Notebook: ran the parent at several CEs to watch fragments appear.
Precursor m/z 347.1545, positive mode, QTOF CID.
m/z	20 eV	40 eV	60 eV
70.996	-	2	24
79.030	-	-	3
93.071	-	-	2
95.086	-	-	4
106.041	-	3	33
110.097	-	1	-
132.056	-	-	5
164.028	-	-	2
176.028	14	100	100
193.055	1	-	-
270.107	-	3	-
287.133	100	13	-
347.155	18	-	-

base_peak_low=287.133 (C15H19N4S+); base_peak_high=176.028 (C8H6N3S+)
1. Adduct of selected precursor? [M+H]+
2. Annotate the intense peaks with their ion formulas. 287.133 C15H19N4S+, 176.028 C8H6N3S+
3. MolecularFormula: C17H22N4O2S
4. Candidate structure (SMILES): n1c(CNC2(C(=O)OC)CCC(C)CC2)csc1-c1ncccn1
